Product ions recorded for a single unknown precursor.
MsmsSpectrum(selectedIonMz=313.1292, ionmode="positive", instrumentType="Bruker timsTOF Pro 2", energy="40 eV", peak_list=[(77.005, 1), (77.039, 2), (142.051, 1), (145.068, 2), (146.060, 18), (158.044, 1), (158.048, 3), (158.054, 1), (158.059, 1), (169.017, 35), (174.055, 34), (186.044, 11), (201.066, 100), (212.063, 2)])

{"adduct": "[M+H]+", "formula": "C16H16N4O3", "smiles": "COc1ccc(-c2n[nH]cc2C(=O)NCc2cc(C)on2)cc1"}
